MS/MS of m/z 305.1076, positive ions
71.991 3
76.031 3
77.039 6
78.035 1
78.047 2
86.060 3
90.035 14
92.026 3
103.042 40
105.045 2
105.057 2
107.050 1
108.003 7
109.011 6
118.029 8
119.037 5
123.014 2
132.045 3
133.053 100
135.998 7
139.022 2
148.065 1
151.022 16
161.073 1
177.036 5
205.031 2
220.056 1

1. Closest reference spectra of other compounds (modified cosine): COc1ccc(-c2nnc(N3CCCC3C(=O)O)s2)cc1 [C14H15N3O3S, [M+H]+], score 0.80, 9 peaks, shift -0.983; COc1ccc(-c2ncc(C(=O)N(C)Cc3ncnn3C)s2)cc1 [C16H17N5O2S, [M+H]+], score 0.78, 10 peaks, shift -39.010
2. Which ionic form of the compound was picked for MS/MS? [M+H]+
3. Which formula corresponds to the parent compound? C14H16N4O2S
4. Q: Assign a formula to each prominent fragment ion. 86.060 C4H8NO+, 77.039 C6H5+
5. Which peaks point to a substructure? 77.039 = phenyl
6. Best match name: 1-[5-(4-methoxyphenyl)-1,3,4-thiadiazol-2-yl]-3-methylazetidine-3-carboxamide
7. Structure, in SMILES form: COc1ccc(-c2nnc(N3CC(C)(C(N)=O)C3)s2)cc1
8. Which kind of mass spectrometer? Bruker timsTOF Pro 2
9. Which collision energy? 60 eV
10. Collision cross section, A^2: 173.2
